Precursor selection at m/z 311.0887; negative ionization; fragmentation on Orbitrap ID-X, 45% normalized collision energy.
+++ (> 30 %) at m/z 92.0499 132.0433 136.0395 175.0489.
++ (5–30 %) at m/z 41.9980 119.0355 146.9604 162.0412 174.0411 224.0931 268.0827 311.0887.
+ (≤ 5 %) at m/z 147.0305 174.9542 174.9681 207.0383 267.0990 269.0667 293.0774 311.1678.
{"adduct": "[M-H]-", "precursor_ion": "C14H11N6O3-", "fragments": "268.0827 C13H10N5O2-; 224.0931 C12H10N5-; 175.0489 C7H5N5O-; 174.0411 C7H4N5O-; 162.0412 C6H4N5O-; 136.0395 C7H6NO2-; 132.0433 C6H4N4-; 92.0499 C6H6N-", "formula": "C14H12N6O3", "rdbe": "12", "smiles": "Nc1nc(=O)c2nc(CNc3ccc(C(=O)O)cc3)cnc2[nH]1"}
